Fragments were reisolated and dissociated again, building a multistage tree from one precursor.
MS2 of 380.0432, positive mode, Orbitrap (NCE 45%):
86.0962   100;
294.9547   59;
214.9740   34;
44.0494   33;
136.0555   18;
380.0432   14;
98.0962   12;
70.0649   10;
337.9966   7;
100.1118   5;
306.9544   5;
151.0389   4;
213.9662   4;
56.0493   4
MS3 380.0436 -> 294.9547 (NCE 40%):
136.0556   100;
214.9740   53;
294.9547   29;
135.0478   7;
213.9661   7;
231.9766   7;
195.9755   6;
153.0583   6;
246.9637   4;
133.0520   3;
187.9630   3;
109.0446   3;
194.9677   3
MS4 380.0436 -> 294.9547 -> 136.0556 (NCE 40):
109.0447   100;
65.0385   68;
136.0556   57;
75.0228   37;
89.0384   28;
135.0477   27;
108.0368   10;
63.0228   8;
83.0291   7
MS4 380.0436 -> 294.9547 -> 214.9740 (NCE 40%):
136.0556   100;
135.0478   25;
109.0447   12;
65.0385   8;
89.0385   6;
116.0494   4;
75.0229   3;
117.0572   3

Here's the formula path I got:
C13H20BrFN3O2S+ -(C5H11N)-> C8H9BrFN2O2S+ -(H2NO2S)-> C8H7BrFN+
ADDUCT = [M+H]+
FORMULA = C13H19BrFN3O2S
SMILES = CCCN1CCN(c2c(F)cc(S(N)(=O)=O)cc2Br)CC1
